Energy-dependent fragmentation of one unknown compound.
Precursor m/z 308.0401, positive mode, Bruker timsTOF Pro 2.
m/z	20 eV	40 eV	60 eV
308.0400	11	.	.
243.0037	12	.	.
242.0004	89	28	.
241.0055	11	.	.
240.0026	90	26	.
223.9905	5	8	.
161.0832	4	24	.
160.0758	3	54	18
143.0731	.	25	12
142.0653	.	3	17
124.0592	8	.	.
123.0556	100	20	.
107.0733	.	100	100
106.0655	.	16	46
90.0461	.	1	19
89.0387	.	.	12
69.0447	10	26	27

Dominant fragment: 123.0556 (C6H7N2O+) at low energy, 107.0733 (C7H9N+) at high energy.
Selected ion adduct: [M+H]+
Label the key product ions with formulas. 240.0026 C10H11BrNO+; 161.0832 C10H11NO+; 160.0758 C10H10NO+; 143.0731 C10H9N+; 142.0653 C10H8N+; 123.0556 C6H7N2O+; 107.0733 C7H9N+; 106.0655 C7H8N+
Molecular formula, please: C13H14BrN3O
Q: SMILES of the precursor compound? Cc1cc(Br)ccc1NC(=O)CCn1cccn1
